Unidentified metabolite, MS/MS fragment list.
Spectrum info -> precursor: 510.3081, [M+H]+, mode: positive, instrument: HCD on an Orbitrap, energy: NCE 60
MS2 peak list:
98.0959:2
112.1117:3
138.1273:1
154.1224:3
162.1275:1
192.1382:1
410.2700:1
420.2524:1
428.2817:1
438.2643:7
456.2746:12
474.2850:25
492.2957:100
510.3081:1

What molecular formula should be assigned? C27H43NO8. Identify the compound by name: Germine. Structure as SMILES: CC1CCC2N(C1)CC1C(C(O)C(O)C3(O)C1CC14OC5(O)C(O)CCC1(C)C5CC(O)C34)C2(C)O. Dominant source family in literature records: Melanthiaceae.
